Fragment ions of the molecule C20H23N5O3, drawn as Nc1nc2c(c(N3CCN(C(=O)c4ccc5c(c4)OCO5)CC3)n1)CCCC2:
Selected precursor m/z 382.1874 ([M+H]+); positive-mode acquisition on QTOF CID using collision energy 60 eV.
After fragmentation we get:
peak_mz	Height
65.040	21
121.029	390
149.024	999
218.082	91
